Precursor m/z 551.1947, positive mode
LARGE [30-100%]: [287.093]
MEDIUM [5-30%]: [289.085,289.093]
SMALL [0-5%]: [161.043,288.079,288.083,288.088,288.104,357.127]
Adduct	[2M+Na]+
Formula	C14H17ClN2O
Instrument	Bruker timsTOF Pro 2
Collision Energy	40 eV
Ccs	243.8
